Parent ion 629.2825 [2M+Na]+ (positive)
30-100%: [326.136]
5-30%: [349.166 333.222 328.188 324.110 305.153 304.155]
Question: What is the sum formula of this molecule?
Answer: C17H21NO4
Question: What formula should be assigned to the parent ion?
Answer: C34H42N2NaO8+
Question: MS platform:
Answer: Bruker timsTOF Pro 2
Question: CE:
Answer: 20 eV
Question: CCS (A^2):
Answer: 285.2
